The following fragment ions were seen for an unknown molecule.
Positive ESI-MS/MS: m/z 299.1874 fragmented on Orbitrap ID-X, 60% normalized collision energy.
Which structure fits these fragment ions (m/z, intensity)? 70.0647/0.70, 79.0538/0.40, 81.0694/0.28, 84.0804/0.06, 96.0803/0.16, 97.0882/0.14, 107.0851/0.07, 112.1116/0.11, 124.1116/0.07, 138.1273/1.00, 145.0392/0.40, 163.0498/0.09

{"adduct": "[M+H]+", "formula": "C17H22N4O", "smiles": "CN1C2CCCC1CC(NC(=O)c1n[nH]c3ccccc13)C2"}
